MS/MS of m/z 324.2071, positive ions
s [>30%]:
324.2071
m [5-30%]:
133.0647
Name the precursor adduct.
[M+H]+
Identify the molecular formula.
C20H25N3O
Top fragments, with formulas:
133.0647 C9H9O+
Precursor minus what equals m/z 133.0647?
C11H17N3
Unsaturation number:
10
SMILES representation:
c1(C)ccc(C)cc1C(=O)NCC1CCN(c2ccncc2)CC1
MS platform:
Orbitrap ID-X
Energy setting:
20% (normalized)
